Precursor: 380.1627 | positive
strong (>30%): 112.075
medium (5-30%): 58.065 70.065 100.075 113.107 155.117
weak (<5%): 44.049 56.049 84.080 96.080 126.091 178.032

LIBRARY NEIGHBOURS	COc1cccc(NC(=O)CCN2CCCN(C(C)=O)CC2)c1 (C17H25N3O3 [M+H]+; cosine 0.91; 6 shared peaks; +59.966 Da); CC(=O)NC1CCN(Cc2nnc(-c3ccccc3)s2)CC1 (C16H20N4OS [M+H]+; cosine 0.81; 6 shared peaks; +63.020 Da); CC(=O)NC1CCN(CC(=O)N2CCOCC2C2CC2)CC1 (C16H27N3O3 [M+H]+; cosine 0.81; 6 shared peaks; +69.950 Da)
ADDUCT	[M+H]+
FORMULA	C18H25N3O4S
FRAGMENTS	112.075 C6H10NO+, 100.075 C5H10NO+, 70.065 C4H8N+
GROUPS	ester; amide; methoxy; tertiary amine; thiophene
SMILES	COC(=O)c1c(NC(=O)CN2CCCN(C(C)=O)CC2)sc2c1CCC2
INSTRUMENT	Orbitrap ID-X
COLLISION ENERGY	60% (normalized)
